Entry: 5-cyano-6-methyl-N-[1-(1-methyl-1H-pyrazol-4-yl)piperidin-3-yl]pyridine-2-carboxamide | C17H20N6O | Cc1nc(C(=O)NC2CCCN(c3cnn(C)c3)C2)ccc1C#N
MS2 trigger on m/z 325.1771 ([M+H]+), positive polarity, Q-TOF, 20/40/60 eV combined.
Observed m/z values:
- 95.0606 0.08 "C5H7N2+"
- 96.0558 0.02 "C4H6N3+"
- 108.0560 0.34 "C5H6N3+"
- 110.0713 0.05 "C5H8N3+"
- 117.0449 0.06 "C7H5N2+"
- 122.0719 0.05 "C6H8N3+"
- 123.0793 0.03
- 136.0873 0.17 "C7H10N3+"
- 149.0953 0.02
- 164.1187 1.00 "C9H14N3+"
- 228.1136 0.02 "C13H14N3O+"
- 325.1776 0.47 "C17H21N6O+"
Collision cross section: 190.9
